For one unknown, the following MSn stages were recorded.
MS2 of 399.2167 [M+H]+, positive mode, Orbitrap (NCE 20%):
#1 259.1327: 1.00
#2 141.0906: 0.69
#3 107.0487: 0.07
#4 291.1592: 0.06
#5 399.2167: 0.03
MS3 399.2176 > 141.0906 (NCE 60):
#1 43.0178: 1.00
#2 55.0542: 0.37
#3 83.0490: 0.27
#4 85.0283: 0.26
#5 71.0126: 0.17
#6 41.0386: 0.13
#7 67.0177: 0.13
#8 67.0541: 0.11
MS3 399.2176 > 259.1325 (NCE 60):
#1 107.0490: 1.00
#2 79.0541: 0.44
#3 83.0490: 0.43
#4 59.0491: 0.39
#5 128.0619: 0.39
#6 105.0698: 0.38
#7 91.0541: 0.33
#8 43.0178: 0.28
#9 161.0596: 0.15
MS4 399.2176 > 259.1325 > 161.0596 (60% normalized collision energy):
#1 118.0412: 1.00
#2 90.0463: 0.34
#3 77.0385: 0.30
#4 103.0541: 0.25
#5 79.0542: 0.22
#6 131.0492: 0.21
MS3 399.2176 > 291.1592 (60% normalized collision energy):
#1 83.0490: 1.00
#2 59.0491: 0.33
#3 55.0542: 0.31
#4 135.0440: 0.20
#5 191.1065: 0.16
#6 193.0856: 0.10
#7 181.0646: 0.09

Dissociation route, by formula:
C24H31O5+ -(C16H18O3)-> C8H13O2+
C24H31O5+ -(C8H12O2)-> C16H19O3+ -(C6H10O)-> C10H9O2+
C24H31O5+ -(C7H8O)-> C17H23O4+
formula: C24H30O5
smiles: COc1ccccc1C1C2=C(CC(C)(C)CC2=O)OC2(O)CC(C)(C)CC(=O)C12
